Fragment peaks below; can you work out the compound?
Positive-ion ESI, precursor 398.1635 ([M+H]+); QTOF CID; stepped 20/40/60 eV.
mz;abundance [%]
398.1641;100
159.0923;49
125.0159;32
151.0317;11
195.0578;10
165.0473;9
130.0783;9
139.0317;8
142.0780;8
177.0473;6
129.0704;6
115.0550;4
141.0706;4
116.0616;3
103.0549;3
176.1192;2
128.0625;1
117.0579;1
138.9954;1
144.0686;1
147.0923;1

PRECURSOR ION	C22H25ClN3O2+
FRAGMENTS	159.0923 C10H11N2+; 151.0317 C9H8Cl+; 125.0159 C7H6Cl+
FORMULA	C22H24ClN3O2
GROUPS	amide, benzene ring, imidazole, aryl chloride
SMILES	c1cc(C)cc2nc(CNC(=O)C3(c4ccccc4Cl)CCOCC3)n(C)c12
NAME	4-(2-chlorophenyl)-N-[(1,5-dimethyl-1H-1,3-benzodiazol-2-yl)methyl]oxane-4-carboxamide
